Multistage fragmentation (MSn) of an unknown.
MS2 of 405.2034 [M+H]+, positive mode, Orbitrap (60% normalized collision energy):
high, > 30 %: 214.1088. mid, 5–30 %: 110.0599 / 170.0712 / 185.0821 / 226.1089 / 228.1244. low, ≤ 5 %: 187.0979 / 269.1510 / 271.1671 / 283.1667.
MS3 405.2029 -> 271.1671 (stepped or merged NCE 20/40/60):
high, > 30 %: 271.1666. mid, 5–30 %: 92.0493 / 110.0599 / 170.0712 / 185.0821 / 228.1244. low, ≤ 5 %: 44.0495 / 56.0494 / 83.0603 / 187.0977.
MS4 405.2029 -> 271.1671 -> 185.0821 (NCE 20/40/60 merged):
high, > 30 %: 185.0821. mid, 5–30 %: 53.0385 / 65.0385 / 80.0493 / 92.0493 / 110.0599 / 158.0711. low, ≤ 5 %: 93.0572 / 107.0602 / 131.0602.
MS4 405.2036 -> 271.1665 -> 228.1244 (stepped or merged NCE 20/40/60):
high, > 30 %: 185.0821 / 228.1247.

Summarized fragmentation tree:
C22H25N6O2+ -(C8H6O2)-> C14H19N6+ -(C4H10N2)-> C10H9N4+
C22H25N6O2+ -(C8H6O2)-> C14H19N6+ -(C2H5N)-> C12H14N5+
What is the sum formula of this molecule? C22H24N6O2
Structure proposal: Cc1ccnc(Nc2ccc(N3CCN(C(=O)COc4ccccc4)CC3)nn2)c1
